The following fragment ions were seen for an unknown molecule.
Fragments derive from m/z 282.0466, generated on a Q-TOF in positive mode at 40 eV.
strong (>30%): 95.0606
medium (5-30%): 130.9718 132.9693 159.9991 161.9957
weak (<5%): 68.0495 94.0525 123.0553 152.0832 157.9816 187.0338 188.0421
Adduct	[M+H]+
Neutral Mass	281.0390
Precursor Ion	C12H13ClN3OS+
Fragments	159.9991 C6H7ClNS+; 130.9718 C5H4ClS+; 95.0606 C5H7N2+
Formula	C12H12ClN3OS
Rdbe	8
Groups	amide, thiophene, aryl chloride
Smiles	Cc1cnc(C(=O)N(C)Cc2ccc(Cl)s2)cn1
Name	N-[(5-chlorothiophen-2-yl)methyl]-N,5-dimethylpyrazine-2-carboxamide
